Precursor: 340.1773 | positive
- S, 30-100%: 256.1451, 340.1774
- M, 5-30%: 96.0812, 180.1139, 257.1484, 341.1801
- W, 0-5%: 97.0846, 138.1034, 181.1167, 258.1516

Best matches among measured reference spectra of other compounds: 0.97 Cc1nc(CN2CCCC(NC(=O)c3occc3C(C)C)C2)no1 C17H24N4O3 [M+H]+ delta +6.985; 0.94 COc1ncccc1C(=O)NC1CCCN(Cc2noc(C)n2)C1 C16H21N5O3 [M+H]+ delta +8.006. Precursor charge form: [M+H]+. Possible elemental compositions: C18H21N5O2 (+1.5 ppm), C15H22FN5O3 (-1.9 ppm), C15H25ClF3N3 (+3.3 ppm), C16H26N3O3P (-3.4 ppm), C13H22ClN9 (+4.0 ppm); 34 CHNOPSFCl formulas within 10 ppm. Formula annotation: C18H21N5O2. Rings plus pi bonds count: 11. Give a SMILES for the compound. Cc1nc(CN2CCCC(N(C)C(=O)c3ccc(C#N)cc3)C2)no1. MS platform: Bruker timsTOF Pro 2. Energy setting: 20 eV. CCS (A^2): 186.8.
